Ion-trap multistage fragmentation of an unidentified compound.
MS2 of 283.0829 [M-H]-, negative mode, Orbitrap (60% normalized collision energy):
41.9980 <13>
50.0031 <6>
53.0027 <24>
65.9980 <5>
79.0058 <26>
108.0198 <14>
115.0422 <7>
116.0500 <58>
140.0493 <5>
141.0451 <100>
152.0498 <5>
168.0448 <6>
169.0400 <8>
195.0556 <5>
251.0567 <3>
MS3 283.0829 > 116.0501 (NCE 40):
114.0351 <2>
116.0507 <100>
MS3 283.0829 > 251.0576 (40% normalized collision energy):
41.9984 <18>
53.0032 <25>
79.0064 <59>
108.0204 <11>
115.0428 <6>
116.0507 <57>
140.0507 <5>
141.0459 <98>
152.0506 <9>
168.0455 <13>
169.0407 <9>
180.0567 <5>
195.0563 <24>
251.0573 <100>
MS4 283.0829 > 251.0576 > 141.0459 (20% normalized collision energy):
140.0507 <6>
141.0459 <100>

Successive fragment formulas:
C14H11N4O3- -(C6H5N3O3)-> C8H6N-
C14H11N4O3- -(CH4O)-> C13H7N4O2- -(C4H2N2O2)-> C9H5N2-
{"formula": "C14H12N4O3", "smiles": "COC(=O)c1[nH]ncc1NC(=O)c1ccc2cc[nH]c2c1"}
